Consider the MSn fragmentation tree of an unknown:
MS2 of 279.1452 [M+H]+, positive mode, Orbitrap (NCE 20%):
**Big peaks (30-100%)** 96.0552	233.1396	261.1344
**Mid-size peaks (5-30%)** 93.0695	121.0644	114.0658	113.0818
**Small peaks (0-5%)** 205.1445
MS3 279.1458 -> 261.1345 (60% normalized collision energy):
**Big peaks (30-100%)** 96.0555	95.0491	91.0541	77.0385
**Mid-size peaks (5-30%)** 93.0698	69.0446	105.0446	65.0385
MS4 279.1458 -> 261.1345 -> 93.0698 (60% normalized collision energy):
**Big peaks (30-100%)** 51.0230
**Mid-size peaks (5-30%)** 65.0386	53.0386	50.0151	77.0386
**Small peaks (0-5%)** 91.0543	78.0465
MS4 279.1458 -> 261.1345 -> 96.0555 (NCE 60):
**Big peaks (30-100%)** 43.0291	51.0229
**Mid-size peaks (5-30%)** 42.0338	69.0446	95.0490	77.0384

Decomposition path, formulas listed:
C13H19N4O3+ -(H2O)-> C13H17N4O2+ -(C6H8N4O2)-> C7H9+
C13H19N4O3+ -(H2O)-> C13H17N4O2+ -(C9H11NO2)-> C4H6N3+
FORMULA	C13H18N4O3
SMILES	C1CCC12CC(C(=O)O)(C(=O)NCc1cnn(C)n1)C2
